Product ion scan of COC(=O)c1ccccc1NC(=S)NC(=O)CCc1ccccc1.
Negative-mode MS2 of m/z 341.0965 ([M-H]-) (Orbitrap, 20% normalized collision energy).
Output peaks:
strong (>30%): 148.0761
medium (5-30%): 175.0505 177.0120
weak (<5%): 57.9751 150.0554 341.0958
